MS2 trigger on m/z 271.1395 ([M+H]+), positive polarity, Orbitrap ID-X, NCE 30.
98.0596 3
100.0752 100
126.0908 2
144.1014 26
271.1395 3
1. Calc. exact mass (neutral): 270.1328
2. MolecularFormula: C11H18N4O4
3. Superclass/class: Organoheterocyclic compounds > Azoles > Imidazoles
4. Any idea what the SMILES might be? Cc1ncc([N+](=O)[O-])n1CC(O)CN1CCOCC1
5. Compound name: Morinidazole (R enantiomer)
